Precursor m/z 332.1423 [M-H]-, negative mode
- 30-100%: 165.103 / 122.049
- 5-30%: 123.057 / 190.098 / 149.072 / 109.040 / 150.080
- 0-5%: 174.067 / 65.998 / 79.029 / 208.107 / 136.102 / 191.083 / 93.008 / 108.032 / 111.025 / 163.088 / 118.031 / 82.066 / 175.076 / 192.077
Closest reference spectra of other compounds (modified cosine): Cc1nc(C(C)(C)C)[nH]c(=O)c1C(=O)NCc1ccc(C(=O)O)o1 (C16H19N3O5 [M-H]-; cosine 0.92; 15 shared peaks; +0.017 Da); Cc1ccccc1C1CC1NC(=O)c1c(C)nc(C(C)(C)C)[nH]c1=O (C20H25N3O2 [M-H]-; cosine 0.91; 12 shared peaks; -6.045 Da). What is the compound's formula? C17H20FN3O3. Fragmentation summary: 190.098 C10H12N3O-, 174.067 C9H8N3O-, 165.103 C9H13N2O-, 150.080 C8H10N2O-, 149.072 C8H9N2O-, 109.040 C5H5N2O-. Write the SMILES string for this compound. CC(C)(C)c1nc(C)c(C(=O)NCc2ccc(O)c(F)c2)c(=O)[nH]1. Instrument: Bruker timsTOF Pro 2. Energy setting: 60 eV. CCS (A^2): 187.0.
